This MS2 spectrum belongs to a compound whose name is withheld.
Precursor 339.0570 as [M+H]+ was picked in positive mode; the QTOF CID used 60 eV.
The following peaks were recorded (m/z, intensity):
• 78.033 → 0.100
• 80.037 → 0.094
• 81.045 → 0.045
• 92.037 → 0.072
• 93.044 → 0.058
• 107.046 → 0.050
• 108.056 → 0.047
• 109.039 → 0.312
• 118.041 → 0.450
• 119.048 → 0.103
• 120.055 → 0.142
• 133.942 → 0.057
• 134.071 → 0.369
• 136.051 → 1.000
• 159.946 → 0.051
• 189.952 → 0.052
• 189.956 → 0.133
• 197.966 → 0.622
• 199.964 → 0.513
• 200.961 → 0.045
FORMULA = C12H15BrN6O
SMILES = n1[nH]c(C2CC(OC)CN2c2ncncc2Br)nc1C
